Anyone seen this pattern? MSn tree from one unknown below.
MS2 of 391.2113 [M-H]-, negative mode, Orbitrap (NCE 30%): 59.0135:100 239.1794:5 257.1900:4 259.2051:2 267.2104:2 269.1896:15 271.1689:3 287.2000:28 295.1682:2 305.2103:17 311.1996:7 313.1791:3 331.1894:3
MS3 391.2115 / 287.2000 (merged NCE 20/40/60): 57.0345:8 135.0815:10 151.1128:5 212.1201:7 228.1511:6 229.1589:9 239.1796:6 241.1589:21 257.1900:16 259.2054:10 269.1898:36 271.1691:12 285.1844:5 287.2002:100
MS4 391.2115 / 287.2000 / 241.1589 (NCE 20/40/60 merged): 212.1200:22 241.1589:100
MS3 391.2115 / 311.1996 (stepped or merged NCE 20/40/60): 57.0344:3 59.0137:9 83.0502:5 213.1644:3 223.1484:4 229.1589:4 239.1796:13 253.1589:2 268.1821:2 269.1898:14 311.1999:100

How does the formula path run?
C22H31O6-, minus C3H4O4 gives C19H27O2-, minus C2H6O gives C17H21O-
C22H31O6-, minus CH4O4 gives C21H27O2-
Anyone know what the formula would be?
C22H32O6
Ontology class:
Lipids and lipid-like molecules > Prenol lipids > Diterpenoids
NP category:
Terpenoids > Diterpenoids
Tentative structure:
CC(=O)OCC(=CC(=O)O)CCC1C(C=O)=CC(O)C2C(C)(C)CCCC12C
Natural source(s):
Acritopappus confertus
